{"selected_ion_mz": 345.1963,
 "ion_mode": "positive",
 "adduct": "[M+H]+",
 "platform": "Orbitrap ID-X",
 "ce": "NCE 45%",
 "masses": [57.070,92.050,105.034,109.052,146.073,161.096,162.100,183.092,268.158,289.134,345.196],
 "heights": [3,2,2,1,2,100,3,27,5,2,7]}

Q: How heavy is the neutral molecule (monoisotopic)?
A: 344.1889
Q: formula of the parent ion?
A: C23H25N2O+
Q: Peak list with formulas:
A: 268.158 C17H20N2O+, 183.092 C12H11N2+, 161.096 C11H13O+, 57.070 C4H9+
Q: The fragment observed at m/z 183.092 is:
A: C12H11N2+
Q: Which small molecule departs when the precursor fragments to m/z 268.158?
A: C6H5
Q: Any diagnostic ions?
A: 105.034 = benzoyl, 57.070 = butyl cation
Q: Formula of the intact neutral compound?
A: C23H24N2O
Q: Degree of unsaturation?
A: 13
Q: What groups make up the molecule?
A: amide; aniline nitrogen; benzene ring
Q: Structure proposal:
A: CC(C)(C)c1ccc(C(=O)Nc2ccc(Nc3ccccc3)cc2)cc1
